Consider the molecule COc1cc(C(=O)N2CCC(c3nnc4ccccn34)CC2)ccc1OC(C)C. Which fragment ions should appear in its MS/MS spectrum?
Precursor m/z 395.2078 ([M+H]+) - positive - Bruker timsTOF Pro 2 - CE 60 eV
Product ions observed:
strong (>30%): 151.0393 [C8H7O3+] 123.0443 [C7H7O2+]
medium (5-30%): 108.0207 77.0386 [C6H5+] 93.0337 [C6H5O+]
weak (<5%): 95.0494 [C6H7O+] 136.0156 65.0387 [C5H5+] 67.0542 [C5H7+]
Ion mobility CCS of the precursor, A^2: 201.5
